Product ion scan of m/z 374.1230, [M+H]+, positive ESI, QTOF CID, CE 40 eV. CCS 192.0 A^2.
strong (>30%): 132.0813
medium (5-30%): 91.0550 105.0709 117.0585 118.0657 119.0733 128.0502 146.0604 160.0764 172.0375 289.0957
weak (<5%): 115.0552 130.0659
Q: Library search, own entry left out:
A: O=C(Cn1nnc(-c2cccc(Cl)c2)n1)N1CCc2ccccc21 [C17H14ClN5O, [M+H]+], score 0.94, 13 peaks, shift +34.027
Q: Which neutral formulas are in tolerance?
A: C11H23N3O9S (+0.6 ppm), C18H14F3N5O (+1.8 ppm), C9H21Cl2F4N7 (-3.9 ppm), C20H15N5O3 (-4.7 ppm), C17H22Cl2FN3O (+8.9 ppm); 107 CHNOPSFCl formulas within 10 ppm
Q: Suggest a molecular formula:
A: C18H14F3N5O
Q: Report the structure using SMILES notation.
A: O=C(Cn1nnc(-c2cccc(C(F)(F)F)c2)n1)N1CCc2ccccc21
